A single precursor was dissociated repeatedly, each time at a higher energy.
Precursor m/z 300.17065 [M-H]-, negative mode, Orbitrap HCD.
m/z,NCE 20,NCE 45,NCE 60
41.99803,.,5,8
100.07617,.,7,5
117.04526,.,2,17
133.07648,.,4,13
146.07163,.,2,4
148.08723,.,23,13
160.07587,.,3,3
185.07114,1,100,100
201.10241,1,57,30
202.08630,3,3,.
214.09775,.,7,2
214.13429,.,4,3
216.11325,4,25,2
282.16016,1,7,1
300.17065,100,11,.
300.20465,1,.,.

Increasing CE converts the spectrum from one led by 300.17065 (C17H22N3O2-) to one led by 185.07114 (C11H9N2O-).
{"formula": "C17H23N3O2", "smiles": "N(NC(=O)CCCC)=C(C)c1cccc(NC(=O)C2CC2)c1"}
